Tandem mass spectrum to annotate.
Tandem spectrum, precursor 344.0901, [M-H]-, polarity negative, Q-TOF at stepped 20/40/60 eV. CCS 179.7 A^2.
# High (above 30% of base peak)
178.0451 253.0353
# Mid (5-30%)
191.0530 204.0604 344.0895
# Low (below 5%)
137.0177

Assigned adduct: [M-H]-. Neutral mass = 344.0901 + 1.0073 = 345.0974 Da.
Mass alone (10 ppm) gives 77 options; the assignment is C17H19N3OS2, error +1.2 ppm, RDBE 10.
Proposed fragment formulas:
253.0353 C10H11N3OS2-, loss of C7H7
204.0604 C10H10N3S-, loss of C7H8OS
178.0451 C8H8N3S-, loss of C9H10OS
Interpreted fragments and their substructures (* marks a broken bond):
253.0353 *S(=O)CCNc1nc(C)nc2scc(C)c12
204.0604 *CCNc1nc(C)nc2scc(C)c12
178.0451 *Nc1nc(C)nc2scc(C)c12
The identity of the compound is O=S(CCNc1nc(C)nc2scc(C)c12)Cc1ccccc1, formula C17H19N3OS2.
